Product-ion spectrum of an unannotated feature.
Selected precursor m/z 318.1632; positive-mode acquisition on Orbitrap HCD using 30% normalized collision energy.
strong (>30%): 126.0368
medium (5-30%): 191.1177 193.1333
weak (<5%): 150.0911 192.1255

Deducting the [M+H]+ adduct from the precursor gives 318.1632 - 1.0073 = 317.1559 Da.
Neutral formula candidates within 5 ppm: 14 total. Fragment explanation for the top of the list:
C17H23N3OS -0.8 ppm, 100%
C14H21F2N3O3 +2.6 ppm, 26%
C10H20FN9S +4.0 ppm, 74%
C14H24FN3O2S -4.4 ppm, 100%
Fragment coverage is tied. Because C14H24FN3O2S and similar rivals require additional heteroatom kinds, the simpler C17H23N3OS is chosen (-0.8 ppm; RDBE 8).
Which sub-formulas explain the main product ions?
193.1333 C11H17N2O+, loss of C6H7NS
192.1255 C11H16N2O+, loss of C6H8NS
191.1177 C11H15N2O+, loss of C6H9NS
150.0911 C9H12NO+, loss of C8H12N2S
126.0368 C6H8NS+, loss of C11H16N2O
Structural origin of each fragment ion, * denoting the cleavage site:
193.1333 *N1CCN(c2ccccc2OC)CC1
192.1255 *N1CCN(c2ccccc2OC)CC1
191.1177 *N1CCN(c2ccccc2OC)CC1
126.0368 *Cc1sc(C)nc1C
Conclusion: 1-[(2,4-dimethyl-1,3-thiazol-5-yl)methyl]-4-(2-methoxyphenyl)piperazine, C17H23N3OS, COc1ccccc1N1CCN(Cc2sc(C)nc2C)CC1.
